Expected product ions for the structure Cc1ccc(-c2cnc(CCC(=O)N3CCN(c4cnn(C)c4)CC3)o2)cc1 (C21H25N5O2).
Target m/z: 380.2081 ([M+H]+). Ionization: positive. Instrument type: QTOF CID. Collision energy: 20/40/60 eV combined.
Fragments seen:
SMALL PEAKS (below 5%): [131.086 119.050 186.092 124.087]
MID-SIZE PEAKS (5-30%): [115.055 167.129 91.055]
BIG PEAKS (above 30% of base peak): [214.087 117.070 172.076 380.208]
CCS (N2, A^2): 205.3
